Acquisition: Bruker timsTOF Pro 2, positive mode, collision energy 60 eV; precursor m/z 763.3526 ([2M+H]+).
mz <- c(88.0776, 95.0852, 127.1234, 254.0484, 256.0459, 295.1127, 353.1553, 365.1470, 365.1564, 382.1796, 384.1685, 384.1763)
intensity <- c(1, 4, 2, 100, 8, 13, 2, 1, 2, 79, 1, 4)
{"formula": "C18H27N3O4S", "fragments": "382.1796 C18H28N3O4S+, 254.0484 C11H12NO4S+, 95.0852 C7H11+", "smiles": "NCCC1CCCCN1S(=O)(=O)c1ccccc1C(=O)N1CCOCC1"}
